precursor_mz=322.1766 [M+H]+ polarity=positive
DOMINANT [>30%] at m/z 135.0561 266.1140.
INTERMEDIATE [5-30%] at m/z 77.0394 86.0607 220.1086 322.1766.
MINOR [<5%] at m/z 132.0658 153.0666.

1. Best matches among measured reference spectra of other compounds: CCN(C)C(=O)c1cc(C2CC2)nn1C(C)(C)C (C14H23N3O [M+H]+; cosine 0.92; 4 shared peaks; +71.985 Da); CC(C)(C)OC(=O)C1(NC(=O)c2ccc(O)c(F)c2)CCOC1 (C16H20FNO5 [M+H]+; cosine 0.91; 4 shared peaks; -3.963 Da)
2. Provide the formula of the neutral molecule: C16H23N3O4
3. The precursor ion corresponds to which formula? C16H24N3O4+
4. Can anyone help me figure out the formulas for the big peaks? 266.1140 C12H16N3O4+; 220.1086 C11H14N3O2+; 135.0561 C7H7N2O+
5. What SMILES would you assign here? CC(C)(C)n1nc(C(=O)N2CCOC(C(=O)O)C2)cc1C1CC1
6. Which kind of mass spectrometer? Bruker timsTOF Pro 2
7. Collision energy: stepped 20/40/60 eV
8. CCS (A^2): 174.6
